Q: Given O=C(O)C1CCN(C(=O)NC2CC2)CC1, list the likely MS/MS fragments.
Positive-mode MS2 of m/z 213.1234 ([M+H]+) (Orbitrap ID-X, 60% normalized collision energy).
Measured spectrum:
strong (>30%): 67.054 [C5H7+]
medium (5-30%): 41.038 [C3H5+] 55.054 [C4H7+] 56.013 [C2H2NO+] 56.049 [C3H6N+] 58.065 [C3H8N+] 65.038 [C5H5+] 69.070 [C5H9+] 82.065 [C5H8N+] 84.080 [C5H10N+] 110.060 [C6H8NO+]
weak (<5%): 42.034 [C2H4N+] 43.018 [C2H3O+] 45.033 [C2H5O+] 57.033 [C3H5O+] 69.033 [C4H5O+] 82.028 [C4H4NO+]
